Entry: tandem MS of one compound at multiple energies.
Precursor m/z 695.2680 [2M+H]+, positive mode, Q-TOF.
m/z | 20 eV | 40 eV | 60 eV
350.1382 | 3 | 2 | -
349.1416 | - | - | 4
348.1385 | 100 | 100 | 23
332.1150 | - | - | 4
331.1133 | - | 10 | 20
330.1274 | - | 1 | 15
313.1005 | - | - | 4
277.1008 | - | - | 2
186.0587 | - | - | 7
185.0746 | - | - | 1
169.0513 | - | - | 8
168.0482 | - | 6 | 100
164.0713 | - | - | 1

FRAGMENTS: 330.1274 C17H20N3O2S+; 168.0482 C8H10NOS+
FORMULA: C17H21N3O3S
SMILES: CC(C)(C)c1nc(C(=O)Nc2ccc(OCCC(N)=O)cc2)cs1
